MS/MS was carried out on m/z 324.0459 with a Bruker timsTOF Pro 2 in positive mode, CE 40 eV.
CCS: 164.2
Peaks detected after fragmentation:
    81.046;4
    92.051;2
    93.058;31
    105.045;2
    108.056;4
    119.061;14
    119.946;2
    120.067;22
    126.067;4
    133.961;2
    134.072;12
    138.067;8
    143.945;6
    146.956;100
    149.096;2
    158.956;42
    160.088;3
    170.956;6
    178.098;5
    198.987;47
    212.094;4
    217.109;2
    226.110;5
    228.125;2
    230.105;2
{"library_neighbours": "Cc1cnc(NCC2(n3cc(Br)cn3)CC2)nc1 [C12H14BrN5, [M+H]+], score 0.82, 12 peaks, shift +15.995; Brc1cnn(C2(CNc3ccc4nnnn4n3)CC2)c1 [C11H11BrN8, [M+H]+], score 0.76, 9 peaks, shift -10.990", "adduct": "[M+H]+", "neutral_mass": "323.0382", "formula": "C12H14BrN5O", "fragments": "198.987 C7H8BrN2+; 170.956 C5H4BrN2+; 158.956 C4H4BrN2+; 146.956 C3H4BrN2+; 138.067 C6H8N3O+; 134.072 C7H8N3+; 120.067 C7H8N2+; 119.061 C7H7N2+", "smiles": "OCc1ccnc(NCC2(n3cc(Br)cn3)CC2)n1"}
